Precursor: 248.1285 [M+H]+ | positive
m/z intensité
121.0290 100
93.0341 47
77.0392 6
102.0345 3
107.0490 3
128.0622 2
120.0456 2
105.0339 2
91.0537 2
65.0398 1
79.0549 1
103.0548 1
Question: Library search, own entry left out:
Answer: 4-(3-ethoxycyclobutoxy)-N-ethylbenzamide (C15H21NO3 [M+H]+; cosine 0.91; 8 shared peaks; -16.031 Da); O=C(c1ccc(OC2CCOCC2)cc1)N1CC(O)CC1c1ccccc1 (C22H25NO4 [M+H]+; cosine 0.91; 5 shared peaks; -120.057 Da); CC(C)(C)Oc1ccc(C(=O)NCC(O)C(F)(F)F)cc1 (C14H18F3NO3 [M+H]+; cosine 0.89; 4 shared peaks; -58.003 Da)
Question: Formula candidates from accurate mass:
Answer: C14H17NO3 (+1.5 ppm), C12H19F2NS (+2.4 ppm), C8H18N5O2P (+5.7 ppm), C12H14FN5 (-8.5 ppm); 9 CHNOPSFCl formulas within 10 ppm
Question: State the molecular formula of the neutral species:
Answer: C14H17NO3
Question: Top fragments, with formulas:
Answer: 121.0290 C7H5O2+, 102.0345 C7H4N+, 93.0341 C6H5O+, 77.0392 C6H5+
Question: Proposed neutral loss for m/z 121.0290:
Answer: C7H13NO
Question: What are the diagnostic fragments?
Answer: 105.0339 = benzoyl; 77.0392 = phenyl
Question: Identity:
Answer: 1-[2-(cyclopropylmethoxy)benzoyl]azetidin-3-ol
Question: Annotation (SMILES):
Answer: O=C(c1ccccc1OCC1CC1)N1CC(O)C1
Question: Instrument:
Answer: Bruker timsTOF Pro 2
Question: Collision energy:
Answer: 60 eV
Question: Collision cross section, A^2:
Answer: 155.0
